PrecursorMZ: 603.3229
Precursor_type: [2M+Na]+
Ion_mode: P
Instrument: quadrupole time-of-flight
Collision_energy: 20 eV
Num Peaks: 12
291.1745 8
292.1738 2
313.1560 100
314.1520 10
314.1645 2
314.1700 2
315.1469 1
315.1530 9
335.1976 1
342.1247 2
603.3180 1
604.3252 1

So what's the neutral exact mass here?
290.1664
Formula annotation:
C13H26N2O3S
Identify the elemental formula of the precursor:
C26H52N4NaO6S2+
